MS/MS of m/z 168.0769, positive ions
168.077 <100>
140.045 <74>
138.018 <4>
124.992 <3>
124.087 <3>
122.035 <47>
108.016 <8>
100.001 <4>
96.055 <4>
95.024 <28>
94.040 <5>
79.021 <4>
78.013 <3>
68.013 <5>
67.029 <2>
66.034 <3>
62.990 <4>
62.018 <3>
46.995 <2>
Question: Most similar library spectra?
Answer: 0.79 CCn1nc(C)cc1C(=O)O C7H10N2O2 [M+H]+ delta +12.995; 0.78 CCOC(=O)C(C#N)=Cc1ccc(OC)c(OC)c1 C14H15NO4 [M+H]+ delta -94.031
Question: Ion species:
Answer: [M+H]+
Question: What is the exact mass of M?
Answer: 167.0695
Question: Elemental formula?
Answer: C7H9N3O2
Question: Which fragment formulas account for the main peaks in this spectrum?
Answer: 140.045 C5H6N3O2+, 122.035 C5H4N3O+, 96.055 C4H6N3+, 95.024 C4H3N2O+, 94.040 C4H4N3+
Question: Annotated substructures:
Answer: carboxylic acid, pyrazole
Question: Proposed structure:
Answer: O=C(O)c1cnn2c1NCCC2
Question: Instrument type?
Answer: Orbitrap ID-X
Question: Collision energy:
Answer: NCE 20/45/60 merged
